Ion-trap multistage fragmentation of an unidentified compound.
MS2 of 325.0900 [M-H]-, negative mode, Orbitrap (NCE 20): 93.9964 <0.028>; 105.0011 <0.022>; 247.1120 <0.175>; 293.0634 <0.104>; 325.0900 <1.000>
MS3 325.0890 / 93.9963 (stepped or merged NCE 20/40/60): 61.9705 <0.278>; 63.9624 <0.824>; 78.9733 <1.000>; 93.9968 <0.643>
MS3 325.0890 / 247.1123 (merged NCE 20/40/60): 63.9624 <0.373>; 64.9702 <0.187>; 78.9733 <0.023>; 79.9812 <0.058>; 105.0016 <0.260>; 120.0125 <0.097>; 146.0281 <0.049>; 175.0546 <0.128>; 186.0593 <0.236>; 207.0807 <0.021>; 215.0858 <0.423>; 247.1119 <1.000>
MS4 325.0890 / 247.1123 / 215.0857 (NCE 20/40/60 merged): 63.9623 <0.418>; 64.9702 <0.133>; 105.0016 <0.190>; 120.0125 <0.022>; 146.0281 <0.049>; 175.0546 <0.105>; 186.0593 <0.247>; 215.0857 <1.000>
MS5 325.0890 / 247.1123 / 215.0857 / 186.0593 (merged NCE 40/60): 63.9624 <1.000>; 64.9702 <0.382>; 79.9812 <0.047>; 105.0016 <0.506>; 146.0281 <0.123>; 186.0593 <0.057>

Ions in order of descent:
C11H21N2O5S2-, minus C10H17NO3S gives CH4NO2S-
C11H21N2O5S2-, minus CH2O2S gives C10H19N2O3S-, minus CH4O gives C9H15N2O2S-, minus CH3N gives C8H12NO2S-
1. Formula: C11H22N2O5S2
2. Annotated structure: COC1(CNS(=O)(=O)C2CC2)CCN(S(C)(=O)=O)CC1
